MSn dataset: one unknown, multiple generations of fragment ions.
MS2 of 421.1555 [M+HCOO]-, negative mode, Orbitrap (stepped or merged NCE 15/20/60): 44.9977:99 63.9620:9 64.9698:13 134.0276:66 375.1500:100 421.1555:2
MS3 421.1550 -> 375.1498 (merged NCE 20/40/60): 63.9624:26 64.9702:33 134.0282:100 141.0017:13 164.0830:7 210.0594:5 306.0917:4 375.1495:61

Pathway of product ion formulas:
C19H25N4O5S- -(CH2O2)-> C18H23N4O3S-
FORMULA: C18H24N4O3S
SMILES: Cn1cc(CCCNC(=O)c2cccc(S(=O)(=O)N3CCCC3)c2)cn1
